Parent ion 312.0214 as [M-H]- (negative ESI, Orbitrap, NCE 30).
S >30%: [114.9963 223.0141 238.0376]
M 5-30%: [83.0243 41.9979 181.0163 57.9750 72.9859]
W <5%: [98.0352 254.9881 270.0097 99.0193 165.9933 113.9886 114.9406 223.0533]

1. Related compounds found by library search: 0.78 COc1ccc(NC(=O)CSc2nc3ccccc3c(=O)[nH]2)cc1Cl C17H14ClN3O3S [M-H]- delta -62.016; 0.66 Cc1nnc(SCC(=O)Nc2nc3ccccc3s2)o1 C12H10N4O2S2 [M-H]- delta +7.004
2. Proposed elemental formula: C12H12ClN3O3S
3. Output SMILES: COc1ccc(NC(=O)CSc2nnc(C)o2)cc1Cl
